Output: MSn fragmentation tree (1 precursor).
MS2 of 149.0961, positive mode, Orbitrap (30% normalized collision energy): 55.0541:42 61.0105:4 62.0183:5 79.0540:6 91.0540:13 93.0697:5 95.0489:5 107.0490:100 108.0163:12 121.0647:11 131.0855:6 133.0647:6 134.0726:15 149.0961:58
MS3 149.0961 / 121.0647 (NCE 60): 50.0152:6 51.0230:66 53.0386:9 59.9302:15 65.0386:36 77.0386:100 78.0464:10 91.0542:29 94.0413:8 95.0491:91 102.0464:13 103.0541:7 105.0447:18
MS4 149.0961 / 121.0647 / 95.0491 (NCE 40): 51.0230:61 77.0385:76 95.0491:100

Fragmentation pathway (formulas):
C10H13O+, minus C2H4 gives C8H9O+, minus C2H2 gives C6H7O+
adduct	[M+H]+
formula	C10H12O
smiles	c1(C(C)C)cccc(=O)cc1
name	Nezukone
reported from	Etlingera elatior, Alpinia zerumbet
